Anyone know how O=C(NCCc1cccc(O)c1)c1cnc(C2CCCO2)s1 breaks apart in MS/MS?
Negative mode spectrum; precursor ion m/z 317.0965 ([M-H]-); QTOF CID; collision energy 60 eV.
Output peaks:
77.0396=0.03
106.0426=0.05
106.0446=0.05
107.0497=1.00
107.0540=0.15
118.0286=0.03
119.0491=0.35
119.0532=0.15
154.0372=0.09
162.0544=0.07
